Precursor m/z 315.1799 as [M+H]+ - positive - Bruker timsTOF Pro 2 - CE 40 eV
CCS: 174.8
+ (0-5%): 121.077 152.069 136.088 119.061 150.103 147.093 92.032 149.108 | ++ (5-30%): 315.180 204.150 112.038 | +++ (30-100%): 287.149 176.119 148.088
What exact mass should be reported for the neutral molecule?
314.1718
Formula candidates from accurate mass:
C15H21F3N4 (+2.5 ppm), C9H23FN6O5 (+3.9 ppm), C12H22N6O4 (+7.5 ppm); 28 CHNOPSFCl formulas within 10 ppm
So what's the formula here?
C15H21F3N4
Structure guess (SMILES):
Cc1cc(NCC2CN(CC(F)(F)F)C2)nc(C2CCC2)n1
